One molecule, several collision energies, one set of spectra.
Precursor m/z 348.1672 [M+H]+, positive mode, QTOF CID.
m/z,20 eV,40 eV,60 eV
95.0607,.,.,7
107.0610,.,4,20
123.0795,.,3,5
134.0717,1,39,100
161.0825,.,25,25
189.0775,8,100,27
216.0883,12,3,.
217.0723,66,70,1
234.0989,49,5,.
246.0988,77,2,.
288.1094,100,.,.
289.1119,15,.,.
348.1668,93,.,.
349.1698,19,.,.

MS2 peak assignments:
288.1094 C13H14N5O3+; 246.0988 C11H12N5O2+; 234.0989 C10H12N5O2+; 217.0723 C10H9N4O2+; 216.0883 C10H10N5O+; 189.0775 C9H9N4O+; 161.0825 C8H9N4+; 107.0610 C6H7N2+
Formula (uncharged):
C16H21N5O4
Identify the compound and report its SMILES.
Cc1cc(C)nc(-n2[nH]c(C(=O)NCCC(=O)OCCC)cc2=O)n1
